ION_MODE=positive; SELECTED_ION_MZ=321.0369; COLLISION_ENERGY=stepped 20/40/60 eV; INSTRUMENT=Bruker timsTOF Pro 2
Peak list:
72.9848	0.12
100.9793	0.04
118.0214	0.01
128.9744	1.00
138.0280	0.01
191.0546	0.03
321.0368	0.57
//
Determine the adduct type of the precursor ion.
[M+H]+
Assigned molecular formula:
C11H8ClF3N4O2
Name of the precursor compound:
7-(5-chlorofuran-2-carbonyl)-3-(trifluoromethyl)-5H,6H,7H,8H-[1,2,4]triazolo[4,3-a]pyrazine
Proposed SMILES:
O=C(c1ccc(Cl)o1)N1CCn2c(nnc2C(F)(F)F)C1
